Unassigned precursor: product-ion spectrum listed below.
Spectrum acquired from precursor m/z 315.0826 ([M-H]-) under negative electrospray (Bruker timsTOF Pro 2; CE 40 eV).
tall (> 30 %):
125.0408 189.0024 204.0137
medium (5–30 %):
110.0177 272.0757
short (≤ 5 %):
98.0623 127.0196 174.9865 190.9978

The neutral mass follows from [M-H]- as 315.0826 + 1.0073 = 316.0899 Da.
Neutral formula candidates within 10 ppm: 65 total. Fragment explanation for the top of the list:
C13H15ClF2N4O -1.2 ppm, 100%
C13H17FN2O4S +1.8 ppm, 100%
C16H16N2O3S +5.4 ppm, 100%
C11H14F2N6OS -6.0 ppm, 100%
C16H16N2O3S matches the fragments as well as C13H17FN2O4S; still, the formula is C13H17FN2O4S (+1.8 ppm, RDBE 6).
Candidate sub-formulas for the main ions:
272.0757 C12H15FNO3S-, loss of isocyanic acid (CHNO)
204.0137 C7H7FNO3S-, loss of C6H9NO
189.0024 C7H6FO3S-, loss of C6H10N2O
125.0408 C7H6FO-, loss of C6H10N2O3S
110.0177 C6H3FO-, loss of C7H13N2O3S
Explained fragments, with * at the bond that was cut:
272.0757 *C1CN(S(=O)(=O)c2ccc(F)c(OC)c2)CC1C
204.0137 *N(*)S(=O)(=O)c1ccc(F)c(OC)c1
189.0024 *S(=O)(=O)c1ccc(F)c(OC)c1
125.0408 *c1ccc(F)c(OC)c1
The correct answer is (3S,4S)-1-(4-fluoro-3-methoxybenzenesulfonyl)-4-methylpyrrolidine-3-carboxamide, C13H17FN2O4S, SMILES COc1cc(S(=O)(=O)N2CC(C)C(C(N)=O)C2)ccc1F.
